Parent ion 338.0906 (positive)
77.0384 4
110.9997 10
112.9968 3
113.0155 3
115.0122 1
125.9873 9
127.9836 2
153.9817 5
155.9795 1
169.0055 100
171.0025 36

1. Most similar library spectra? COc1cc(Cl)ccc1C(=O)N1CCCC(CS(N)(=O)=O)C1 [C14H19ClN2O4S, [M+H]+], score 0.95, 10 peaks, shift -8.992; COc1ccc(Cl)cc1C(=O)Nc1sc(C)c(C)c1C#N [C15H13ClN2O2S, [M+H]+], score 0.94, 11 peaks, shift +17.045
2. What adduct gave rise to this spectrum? [M+H]+
3. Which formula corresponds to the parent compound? C15H16ClN3O4
4. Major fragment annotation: 169.0055 C8H6ClO2+, 110.9997 C6H4Cl+, 77.0384 C6H5+
5. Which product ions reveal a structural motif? 77.0384 = phenyl
6. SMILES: COc1ccc(Cl)cc1C(=O)N1CC(O)CC1c1nc(C)no1
7. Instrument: Bruker timsTOF Pro 2
8. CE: 40 eV
9. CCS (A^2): 174.8
